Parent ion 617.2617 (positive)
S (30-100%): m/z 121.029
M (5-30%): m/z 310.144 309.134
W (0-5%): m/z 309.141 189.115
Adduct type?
[2M+H]+
Anyone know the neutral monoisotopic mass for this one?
308.1273
What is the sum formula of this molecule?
C17H16N4O2
What's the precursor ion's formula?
C34H33N8O4+
Structure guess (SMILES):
N#Cc1ccc(N2CCN(C(=O)c3ccc(O)cc3)CC2)cn1
Instrument:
Bruker timsTOF Pro 2
Energy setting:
40 eV
Collision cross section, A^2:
230.4
